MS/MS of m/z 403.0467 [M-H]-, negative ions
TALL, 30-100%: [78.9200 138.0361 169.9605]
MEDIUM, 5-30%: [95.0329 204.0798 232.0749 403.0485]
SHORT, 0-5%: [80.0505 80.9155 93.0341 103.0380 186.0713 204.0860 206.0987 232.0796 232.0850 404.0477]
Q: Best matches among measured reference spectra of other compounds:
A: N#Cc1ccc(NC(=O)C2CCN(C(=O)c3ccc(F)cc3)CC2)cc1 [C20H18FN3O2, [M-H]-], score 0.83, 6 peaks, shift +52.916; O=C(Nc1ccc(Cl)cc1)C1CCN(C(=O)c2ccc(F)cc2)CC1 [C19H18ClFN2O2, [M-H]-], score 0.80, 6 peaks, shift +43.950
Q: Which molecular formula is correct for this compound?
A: C19H18BrFN2O2
Q: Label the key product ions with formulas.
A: 232.0796 C13H11FNO2-; 206.0987 C12H13FNO-; 186.0713 C12H9FN-; 169.9605 C6H5BrN-; 138.0361 C7H5FNO-; 93.0341 C6H5O-; 78.9200 Br-
Q: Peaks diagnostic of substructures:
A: 78.9200 = bromide
Q: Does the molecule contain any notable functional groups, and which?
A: amide; benzene ring; piperidine; aryl fluoride; aryl bromide
Q: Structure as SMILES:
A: c1(Br)cccc(NC(=O)C2CCN(C(=O)c3ccc(F)cc3)CC2)c1
Q: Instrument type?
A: Bruker timsTOF Pro 2
Q: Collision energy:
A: 40 eV
Q: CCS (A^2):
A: 193.7
